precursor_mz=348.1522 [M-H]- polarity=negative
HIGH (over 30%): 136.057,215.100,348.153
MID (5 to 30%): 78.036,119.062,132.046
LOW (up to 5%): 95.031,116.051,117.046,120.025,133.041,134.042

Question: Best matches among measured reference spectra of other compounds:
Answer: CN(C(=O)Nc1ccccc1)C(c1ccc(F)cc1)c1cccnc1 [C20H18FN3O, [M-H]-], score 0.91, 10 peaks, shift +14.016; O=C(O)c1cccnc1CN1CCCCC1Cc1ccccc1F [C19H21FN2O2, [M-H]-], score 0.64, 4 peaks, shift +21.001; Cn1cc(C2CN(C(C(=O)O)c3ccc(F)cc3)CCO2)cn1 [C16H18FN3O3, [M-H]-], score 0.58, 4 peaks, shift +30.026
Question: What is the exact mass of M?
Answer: 349.1590
Question: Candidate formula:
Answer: C21H20FN3O
Question: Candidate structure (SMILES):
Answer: Cc1ccccc1NC(=O)N(C)C(c1ccc(F)cc1)c1cccnc1
Question: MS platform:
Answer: Bruker timsTOF Pro 2
Question: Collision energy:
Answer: 20 eV
Question: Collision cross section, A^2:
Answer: 187.2
